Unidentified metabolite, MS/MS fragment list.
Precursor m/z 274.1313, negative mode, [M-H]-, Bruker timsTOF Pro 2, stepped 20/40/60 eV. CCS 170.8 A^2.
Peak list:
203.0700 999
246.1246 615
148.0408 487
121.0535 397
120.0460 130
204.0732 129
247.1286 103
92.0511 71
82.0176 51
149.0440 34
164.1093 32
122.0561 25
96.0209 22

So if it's [M-H]-, the molecule itself is 274.1313 + 1.0073 = 275.1386 Da.
Mass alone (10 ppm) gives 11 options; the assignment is C13H17N5O2, error +1.3 ppm, RDBE 8.
Taking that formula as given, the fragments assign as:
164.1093 C10H14NO-, loss of C3H2N4O
148.0408 C8H6NO2-, loss of C5H10N4
120.0460 C7H6NO-, loss of C6H10N4O
92.0511 C6H6N-, loss of C7H10N4O2
Substructures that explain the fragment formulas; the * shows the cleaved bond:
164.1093 *Nc1ccc(OCCC)cc1C
148.0408 *Oc1ccc(NC(*)=O)c(C)c1
120.0460 *Nc1ccc(O*)cc1C
Spectrum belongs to N-(2-methyl-4-propoxyphenyl)-2-(1H-1,2,3,4-tetrazol-1-yl)acetamide (C13H17N5O2); structure given as CCCOc1ccc(NC(=O)Cn2cnnn2)c(C)c1.
